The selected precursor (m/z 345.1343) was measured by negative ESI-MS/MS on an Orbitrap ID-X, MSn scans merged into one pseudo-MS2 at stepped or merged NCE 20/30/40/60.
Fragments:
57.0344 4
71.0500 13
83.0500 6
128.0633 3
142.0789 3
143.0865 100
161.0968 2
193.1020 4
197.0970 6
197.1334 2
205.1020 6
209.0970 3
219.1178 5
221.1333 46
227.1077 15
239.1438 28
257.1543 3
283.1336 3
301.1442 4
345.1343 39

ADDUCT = [M-H]-
FORMULA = C19H22O6
RDBE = 9
CLASS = Diterpenoids
NP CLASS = Terpenoids; Diterpenoids; Gibberellins
SMILES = C=C1CC23CC1(O)CCC2C12C=CC(O)C(C)(C(=O)O1)C2C3C(=O)O
NAME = Gibberellins
REPORTED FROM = Prunus persica, Prunus davidiana, among others
